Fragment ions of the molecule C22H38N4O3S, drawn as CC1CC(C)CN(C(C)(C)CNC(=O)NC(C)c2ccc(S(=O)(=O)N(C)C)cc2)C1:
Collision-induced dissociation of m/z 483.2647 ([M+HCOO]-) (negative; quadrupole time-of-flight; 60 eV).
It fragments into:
> 63.9618 4 O2S-
> 104.0500 3
> 108.0119 6 C2H6NO2S-
> 120.0473 14
> 139.9918 21
> 141.0002 12 C6H5O2S-
> 184.0450 100 C8H10NO2S-
CCS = 217.3
